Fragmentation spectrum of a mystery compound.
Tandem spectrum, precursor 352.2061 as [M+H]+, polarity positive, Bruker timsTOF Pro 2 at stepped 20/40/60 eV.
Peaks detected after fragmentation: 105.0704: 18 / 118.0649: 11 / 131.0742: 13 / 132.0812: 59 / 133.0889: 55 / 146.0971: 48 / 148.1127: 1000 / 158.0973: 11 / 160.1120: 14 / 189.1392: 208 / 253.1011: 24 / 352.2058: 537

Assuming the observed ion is [M+H]+, M is 352.2061 - 1.0073 = 351.1988 Da.
Accurate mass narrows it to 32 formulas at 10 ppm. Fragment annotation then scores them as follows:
C16H23F2N7 +1.5 ppm, 100%
C18H29N3O2S +2.2 ppm, 100%
C15H25N7O3 -8.7 ppm, 98%
C14H25N9S +9.9 ppm, 98%
Coverage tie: C18H29N3O2S and C16H23F2N7. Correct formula C18H29N3O2S, mass error +2.2 ppm, RDBE 6.
Assign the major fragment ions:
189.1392 C12H17N2+, loss of C6H13NO2S
148.1127 C10H14N+, loss of C8H16N2O2S
146.0971 C10H12N+, loss of C8H18N2O2S
133.0889 C9H11N+, loss of C9H19N2O2S
132.0812 C9H10N+, loss of C9H20N2O2S
Fragmentation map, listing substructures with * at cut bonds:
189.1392 *N1CCN(c2ccc(C)cc2C)CC1
Result: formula C18H29N3O2S, SMILES Cc1ccc(N2CCN(S(=O)(=O)N3CCC(C)CC3)CC2)c(C)c1
